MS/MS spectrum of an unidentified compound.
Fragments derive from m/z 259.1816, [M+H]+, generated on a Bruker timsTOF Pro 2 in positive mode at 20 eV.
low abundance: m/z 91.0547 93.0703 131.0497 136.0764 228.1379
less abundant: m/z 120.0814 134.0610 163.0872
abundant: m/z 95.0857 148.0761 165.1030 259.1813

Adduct [M+H]+ -> M = 259.1816 - 1.0073 = 258.1743 Da
Within 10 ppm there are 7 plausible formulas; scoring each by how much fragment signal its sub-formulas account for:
C14H27O2P -2.1 ppm, 16%
C16H22N2O +4.3 ppm, 100%
C6H20F2N8O +5.8 ppm, 47%
Flag: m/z 95.0857 has no C6H20F2N8O-derived formula; C16H22N2O gives C7H11+.
Top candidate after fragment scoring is C16H22N2O at +4.3 ppm with RDBE 7.
With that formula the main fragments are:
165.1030 C9H13N2O+, loss of C7H10
163.0872 C9H11N2O+, loss of C7H12
148.0761 C9H10NO+, loss of C7H13N
120.0814 C8H10N+, loss of C8H13NO
95.0857 C7H11+, loss of C9H12N2O
This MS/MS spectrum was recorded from CNC(=O)c1ccc(CNC23CCCCC2C3)cc1, which has the formula C16H22N2O.
Other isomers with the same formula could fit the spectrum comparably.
